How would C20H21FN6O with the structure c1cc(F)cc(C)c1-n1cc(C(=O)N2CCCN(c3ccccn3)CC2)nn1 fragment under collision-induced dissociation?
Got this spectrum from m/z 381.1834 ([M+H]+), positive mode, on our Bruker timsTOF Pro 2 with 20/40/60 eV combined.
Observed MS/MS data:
m/z 78.035 | 3%; 107.061 | 8%; 109.046 | 5%; 119.061 | 3%; 121.077 | 18%; 133.077 | 4%; 135.049 | 6%; 135.093 | 6%; 136.056 | 3%; 147.092 | 3%; 148.057 | 13%; 176.069 | 27%; 176.119 | 15%; 177.058 | 2%; 178.068 | 59%; 178.135 | 3%; 190.103 | 4%; 253.078 | 4%; 353.178 | 13%; 381.184 | 100%
Collision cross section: 189.4
